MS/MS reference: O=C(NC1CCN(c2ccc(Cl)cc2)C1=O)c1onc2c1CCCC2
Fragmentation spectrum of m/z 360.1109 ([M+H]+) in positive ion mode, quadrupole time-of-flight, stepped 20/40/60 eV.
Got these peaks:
strong (>30%): 360.112 [C18H19ClN3O3+] 194.037 [C10H9ClNO+] 140.027 [C7H7ClN+]
medium (5-30%): 342.101 [C18H17ClN3O2+] 138.011 [C7H5ClN+] 166.042 [C9H9ClN+] 150.056 [C8H8NO2+] 130.066 [C9H8N+] 111.000 [C6H4Cl+]
weak (<5%): 131.073 [C9H9N+] 105.058 [C7H7N+] 122.061 [C7H8NO+] 80.013 [C4H2NO+]
Collision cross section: 190.2
